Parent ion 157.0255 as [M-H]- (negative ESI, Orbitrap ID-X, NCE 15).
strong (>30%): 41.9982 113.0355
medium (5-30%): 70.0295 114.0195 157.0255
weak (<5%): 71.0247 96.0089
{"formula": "C5H6N2O4", "smiles": "O=C1CC(C(=O)O)NC(=O)N1", "name": "L-Dihydroorotic acid", "main_genus": "Homo"}
